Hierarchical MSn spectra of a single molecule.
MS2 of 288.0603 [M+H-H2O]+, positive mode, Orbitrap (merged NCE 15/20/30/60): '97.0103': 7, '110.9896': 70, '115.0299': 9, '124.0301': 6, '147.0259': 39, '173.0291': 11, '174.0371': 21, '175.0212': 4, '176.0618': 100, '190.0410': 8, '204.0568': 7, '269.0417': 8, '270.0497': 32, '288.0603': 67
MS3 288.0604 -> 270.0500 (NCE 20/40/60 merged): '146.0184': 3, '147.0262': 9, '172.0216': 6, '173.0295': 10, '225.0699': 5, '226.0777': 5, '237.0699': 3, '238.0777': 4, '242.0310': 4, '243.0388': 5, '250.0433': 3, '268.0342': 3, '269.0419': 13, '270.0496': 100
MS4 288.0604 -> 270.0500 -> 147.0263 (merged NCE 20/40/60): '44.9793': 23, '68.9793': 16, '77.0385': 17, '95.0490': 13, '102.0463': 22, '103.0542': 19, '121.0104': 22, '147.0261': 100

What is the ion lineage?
C14H11FN3OS+ -(H2O)-> C14H9FN3S+ -(C5H2FN3)-> C9H7S+
{"formula": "C14H12FN3O2S", "smiles": "c1csc(-c2ccc(C(O)CNc3ncc(F)cn3)o2)c1"}
